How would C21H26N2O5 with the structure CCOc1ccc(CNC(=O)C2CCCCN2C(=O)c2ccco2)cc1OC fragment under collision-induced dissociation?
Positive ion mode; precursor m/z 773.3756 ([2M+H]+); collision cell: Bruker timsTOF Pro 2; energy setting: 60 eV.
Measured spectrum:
95.0126	8	C5H3O2+
137.0590	3	C8H9O2+
178.0866	100	C10H12NO2+
206.0794	43	C11H12NO3+
